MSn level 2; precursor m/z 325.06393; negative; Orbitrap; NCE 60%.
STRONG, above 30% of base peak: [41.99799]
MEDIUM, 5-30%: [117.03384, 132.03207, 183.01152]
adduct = [M-H]-
formula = C17H14N2O3S
smiles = COc1cccc(NC(=S)NC(=O)c2cc3ccccc3o2)c1
